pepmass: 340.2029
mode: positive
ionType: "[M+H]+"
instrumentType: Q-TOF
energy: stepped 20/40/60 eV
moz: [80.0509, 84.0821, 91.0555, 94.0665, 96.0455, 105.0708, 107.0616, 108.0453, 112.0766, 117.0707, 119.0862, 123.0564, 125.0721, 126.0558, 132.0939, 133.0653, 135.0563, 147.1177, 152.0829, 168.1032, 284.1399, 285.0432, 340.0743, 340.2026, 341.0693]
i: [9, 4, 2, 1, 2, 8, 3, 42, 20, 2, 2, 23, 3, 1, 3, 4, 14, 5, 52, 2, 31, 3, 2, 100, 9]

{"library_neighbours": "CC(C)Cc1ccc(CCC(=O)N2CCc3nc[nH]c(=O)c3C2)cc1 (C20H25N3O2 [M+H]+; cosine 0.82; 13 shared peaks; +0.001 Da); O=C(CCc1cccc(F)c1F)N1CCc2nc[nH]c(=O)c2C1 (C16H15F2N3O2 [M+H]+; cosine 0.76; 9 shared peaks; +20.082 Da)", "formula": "C20H25N3O2", "precursor_ion": "C20H26N3O2+", "smiles": "CC(C)(C)c1ccc(CCC(=O)N2CCc3nc[nH]c(=O)c3C2)cc1"}
